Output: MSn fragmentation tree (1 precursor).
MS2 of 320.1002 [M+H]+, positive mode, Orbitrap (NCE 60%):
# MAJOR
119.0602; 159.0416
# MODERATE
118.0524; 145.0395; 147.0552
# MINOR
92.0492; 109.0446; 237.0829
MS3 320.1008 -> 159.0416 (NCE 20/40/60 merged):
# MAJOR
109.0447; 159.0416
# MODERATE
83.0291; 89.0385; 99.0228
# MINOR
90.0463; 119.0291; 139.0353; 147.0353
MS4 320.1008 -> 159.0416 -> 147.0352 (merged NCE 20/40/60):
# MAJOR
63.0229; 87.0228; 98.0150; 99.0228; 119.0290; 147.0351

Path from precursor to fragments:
C16H13F3N3O+ -(C8H7N3O)-> C8H6F3+
{"formula": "C16H12F3N3O", "smiles": "O=C(NCc1cccc(C(F)(F)F)c1)c1c[nH]c2ncccc12", "name": "N-{[3-(TRIFLUOROMETHYL)PHENYL]METHYL}-1H-PYRROLO[2,3-B]PYRIDINE-3-CARBOXAMIDE"}
